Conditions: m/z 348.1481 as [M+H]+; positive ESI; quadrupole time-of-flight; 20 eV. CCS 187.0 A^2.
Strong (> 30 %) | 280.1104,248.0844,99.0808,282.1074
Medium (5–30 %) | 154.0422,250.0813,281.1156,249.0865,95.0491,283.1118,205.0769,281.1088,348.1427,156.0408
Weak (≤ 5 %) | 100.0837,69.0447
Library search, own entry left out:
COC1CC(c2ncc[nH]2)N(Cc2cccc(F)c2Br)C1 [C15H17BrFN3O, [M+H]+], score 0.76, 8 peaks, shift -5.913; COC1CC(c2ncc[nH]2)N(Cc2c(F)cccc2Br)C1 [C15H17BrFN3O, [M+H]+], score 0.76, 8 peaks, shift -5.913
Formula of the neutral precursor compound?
C18H22ClN3O2
Annotation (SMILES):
COC1(C(=O)NCC(c2ccc(Cl)cc2)n2ccnc2)CCCC1
Chemical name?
N-[2-(4-chlorophenyl)-2-(1H-imidazol-1-yl)ethyl]-1-methoxycyclopentane-1-carboxamide
